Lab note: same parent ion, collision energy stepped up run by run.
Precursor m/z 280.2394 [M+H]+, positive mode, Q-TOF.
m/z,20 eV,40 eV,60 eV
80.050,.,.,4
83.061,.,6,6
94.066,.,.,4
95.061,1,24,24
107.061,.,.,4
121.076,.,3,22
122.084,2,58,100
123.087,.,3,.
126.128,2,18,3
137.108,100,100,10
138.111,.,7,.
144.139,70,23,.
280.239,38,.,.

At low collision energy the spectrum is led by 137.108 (C8H13N2+); at high energy, 122.084 (C7H10N2+) takes over.
Q: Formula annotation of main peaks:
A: 144.139 C8H18NO+; 137.108 C8H13N2+; 126.128 C8H16N+; 122.084 C7H10N2+; 121.076 C7H9N2+
Q: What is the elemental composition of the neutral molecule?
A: C16H29N3O
Q: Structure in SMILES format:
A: C1C(O)CCN(Cc2c[nH]nc2C(C)(C)C)CC1(C)C
